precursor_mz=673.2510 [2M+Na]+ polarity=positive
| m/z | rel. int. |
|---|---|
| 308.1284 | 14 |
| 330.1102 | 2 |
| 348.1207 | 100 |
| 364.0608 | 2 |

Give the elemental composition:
C19H19NO4
Peak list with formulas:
348.1207 C19H19NNaO4+, 308.1284 C19H18NO3+
Rings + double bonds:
11
Can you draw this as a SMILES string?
CC1CCN(C(=O)c2ccc3c(c2)OCCO3)c2c(O)cccc21
MS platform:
Bruker timsTOF Pro 2
Which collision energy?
40 eV
CCS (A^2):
262.1
